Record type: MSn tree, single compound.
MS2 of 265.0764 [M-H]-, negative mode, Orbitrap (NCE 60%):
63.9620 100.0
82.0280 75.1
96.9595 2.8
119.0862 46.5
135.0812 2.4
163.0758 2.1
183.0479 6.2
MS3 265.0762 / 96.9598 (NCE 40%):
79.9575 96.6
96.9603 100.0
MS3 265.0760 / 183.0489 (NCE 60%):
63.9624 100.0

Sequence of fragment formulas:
C11H13N4O2S-, minus C2H2N4 gives C9H11O2S-
1. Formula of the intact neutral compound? C11H14N4O2S
2. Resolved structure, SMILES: Cc1cc(C)c(S(=O)(=O)Nc2ncn[nH]2)c(C)c1
